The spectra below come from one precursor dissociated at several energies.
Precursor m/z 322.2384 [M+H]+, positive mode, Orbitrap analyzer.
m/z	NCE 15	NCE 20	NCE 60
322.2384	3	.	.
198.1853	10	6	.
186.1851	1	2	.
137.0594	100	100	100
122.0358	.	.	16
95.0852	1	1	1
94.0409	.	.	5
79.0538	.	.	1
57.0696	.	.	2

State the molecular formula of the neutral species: C19H31NO3
Chemical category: Benzenoids / Phenols
Q: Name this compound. homodihydrocapsaicin
Structure, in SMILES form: COc1cc(CNC(=O)CCCCCCCC(C)C)ccc1O
The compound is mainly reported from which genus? Capsicum
